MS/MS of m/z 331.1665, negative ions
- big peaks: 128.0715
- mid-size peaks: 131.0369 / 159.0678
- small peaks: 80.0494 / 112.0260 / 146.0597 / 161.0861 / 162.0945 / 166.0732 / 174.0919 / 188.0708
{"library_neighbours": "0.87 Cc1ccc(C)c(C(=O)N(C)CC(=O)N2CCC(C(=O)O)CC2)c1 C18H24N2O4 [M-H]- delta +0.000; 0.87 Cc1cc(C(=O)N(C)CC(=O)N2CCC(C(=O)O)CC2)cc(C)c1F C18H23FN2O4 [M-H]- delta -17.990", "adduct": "[M-H]-", "formula": "C18H24N2O4", "groups": "carboxylic acid; amide; benzene ring; piperidine", "smiles": "CCc1ccccc1C(=O)N(C)CC(=O)N1CCC(C(=O)O)CC1", "instrument": "Bruker timsTOF Pro 2", "collision_energy": "60 eV", "ccs": "187.8"}
